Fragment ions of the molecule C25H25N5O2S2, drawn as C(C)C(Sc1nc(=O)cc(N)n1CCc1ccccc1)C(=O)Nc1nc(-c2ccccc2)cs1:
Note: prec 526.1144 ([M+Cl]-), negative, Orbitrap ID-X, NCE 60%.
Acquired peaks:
**strong** 65.9979 / 175.0326 / 191.9938 / 277.0464
**medium** 57.9751 / 71.9906 / 101.0060 [C4H5OS-] / 143.0277 / 143.0608 / 160.0218 / 200.0279 / 284.0604
